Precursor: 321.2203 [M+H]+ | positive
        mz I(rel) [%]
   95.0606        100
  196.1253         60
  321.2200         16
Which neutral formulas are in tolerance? C15H32N2O3S (-1.1 ppm), C16H25FN6 (+1.7 ppm), C23H28O (-3.1 ppm), C15H30ClFN4 (-4.0 ppm), C15H29FN2O4 (+5.9 ppm); 13 CHNOPSFCl formulas within 10 ppm
Suggest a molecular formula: C16H25FN6
What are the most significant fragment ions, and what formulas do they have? 196.1253 C10H15FN3+; 95.0606 C5H7N2+
Notes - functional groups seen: tertiary amine; pyrrolidine; pyrazole
2D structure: CN(CCn1cccn1)CC1CC(F)CN1Cc1ccnn1C
MS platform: Bruker timsTOF Pro 2
Energy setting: stepped 20/40/60 eV
CCS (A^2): 166.3
